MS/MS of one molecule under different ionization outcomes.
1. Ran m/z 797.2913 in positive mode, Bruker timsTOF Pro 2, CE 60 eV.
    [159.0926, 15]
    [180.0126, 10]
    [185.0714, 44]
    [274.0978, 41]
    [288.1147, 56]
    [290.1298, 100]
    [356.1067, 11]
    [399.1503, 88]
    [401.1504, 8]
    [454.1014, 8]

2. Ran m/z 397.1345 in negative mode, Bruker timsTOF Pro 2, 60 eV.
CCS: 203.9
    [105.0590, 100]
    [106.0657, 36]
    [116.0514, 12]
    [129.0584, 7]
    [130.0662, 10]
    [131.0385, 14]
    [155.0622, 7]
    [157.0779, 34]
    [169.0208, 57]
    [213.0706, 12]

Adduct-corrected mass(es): 398.1420 from 797.2913 as [2M+H]+; 398.1418 from 397.1345 as [M-H]-.
1. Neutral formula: C20H22N4O3S
2. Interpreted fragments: from the [M-H]- precursor, 213.0706 C9H13N2O2S-; 157.0779 C10H9N2-; 155.0622 C10H7N2-; 116.0514 C8H6N-; 105.0590 C7H7N-
3. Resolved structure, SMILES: Cc1ccc(S(=O)(=O)N(C)C)cc1NC(=O)c1cnn(-c2ccccc2C)c1
